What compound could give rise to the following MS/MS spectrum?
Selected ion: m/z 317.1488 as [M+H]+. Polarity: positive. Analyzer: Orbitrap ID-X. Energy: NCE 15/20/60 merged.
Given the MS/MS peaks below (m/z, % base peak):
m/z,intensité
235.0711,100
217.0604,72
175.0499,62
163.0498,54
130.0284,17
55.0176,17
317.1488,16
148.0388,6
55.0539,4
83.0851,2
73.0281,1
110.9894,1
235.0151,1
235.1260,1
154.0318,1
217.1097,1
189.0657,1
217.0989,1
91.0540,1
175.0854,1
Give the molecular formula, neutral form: C17H20N2O4. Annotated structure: O=C(CCn1[nH]c(=O)c2ccccc2c1=O)OC1CCCCC1.
